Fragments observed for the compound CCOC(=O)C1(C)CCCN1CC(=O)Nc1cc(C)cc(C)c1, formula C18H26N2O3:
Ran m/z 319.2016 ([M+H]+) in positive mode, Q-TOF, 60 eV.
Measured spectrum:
strong (>30%): 84.082 [C5H10N+] 96.081 [C6H10N+] 142.124 [C8H16NO+]
medium (5-30%): 82.066 [C5H8N+] 94.065 [C6H8N+] 95.050 [C6H7O+] 98.097 [C6H12N+] 112.113 [C7H14N+] 114.092 [C6H12NO+] 124.077 [C7H10NO+] 134.097 [C9H12N+]
